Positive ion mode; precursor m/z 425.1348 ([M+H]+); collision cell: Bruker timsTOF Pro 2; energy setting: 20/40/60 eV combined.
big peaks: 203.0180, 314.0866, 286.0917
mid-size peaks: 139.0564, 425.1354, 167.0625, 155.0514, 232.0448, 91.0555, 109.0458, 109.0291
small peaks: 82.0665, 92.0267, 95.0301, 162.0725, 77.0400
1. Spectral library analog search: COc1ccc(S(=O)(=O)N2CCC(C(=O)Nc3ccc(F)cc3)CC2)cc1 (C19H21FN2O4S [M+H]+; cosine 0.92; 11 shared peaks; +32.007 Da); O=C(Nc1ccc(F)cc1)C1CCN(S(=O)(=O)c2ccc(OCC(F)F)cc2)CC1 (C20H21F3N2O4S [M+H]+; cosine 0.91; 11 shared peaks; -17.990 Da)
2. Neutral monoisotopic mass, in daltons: 424.1268
3. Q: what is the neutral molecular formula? C20H22F2N2O4S
4. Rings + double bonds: 10
5. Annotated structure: O=C(Nc1ccc(F)cc1)C1CCN(S(=O)(=O)c2ccc(OCCF)cc2)CC1
